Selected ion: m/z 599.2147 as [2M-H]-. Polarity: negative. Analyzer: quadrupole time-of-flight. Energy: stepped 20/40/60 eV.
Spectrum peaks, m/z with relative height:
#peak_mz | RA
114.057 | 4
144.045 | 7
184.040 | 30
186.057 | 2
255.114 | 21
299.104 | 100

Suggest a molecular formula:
C16H16N2O4
Report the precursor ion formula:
C32H31N4O8-
Exercise: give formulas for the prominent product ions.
299.104 C16H15N2O4-; 255.114 C15H15N2O2-; 184.040 C11H6NO2-; 144.045 C9H6NO-; 114.057 C5H8NO2-
2D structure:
N1(C(=O)Cn2ccc(=O)c3ccccc32)CCCC1C(=O)O
